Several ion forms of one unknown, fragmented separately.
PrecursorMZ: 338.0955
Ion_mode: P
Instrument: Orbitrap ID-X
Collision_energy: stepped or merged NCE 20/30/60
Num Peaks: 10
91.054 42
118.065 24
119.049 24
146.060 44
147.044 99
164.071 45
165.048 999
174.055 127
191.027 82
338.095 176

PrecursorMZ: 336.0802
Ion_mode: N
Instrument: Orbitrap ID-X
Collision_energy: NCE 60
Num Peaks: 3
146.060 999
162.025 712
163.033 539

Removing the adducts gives 337.0882 from 338.0955 as [M+H]+; 337.0875 from 336.0802 as [M-H]-.
{"formula": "C18H15N3O2S", "fragments": "from the [M+H]+ precursor, 191.027 C9H7N2OS+; 174.055 C10H8NO2+; 165.048 C8H9N2S+; 146.060 C9H8NO+", "smiles": "C(=O)(Cc1noc2ccc(C)cc12)Nc1nc2ccc(C)cc2s1"}
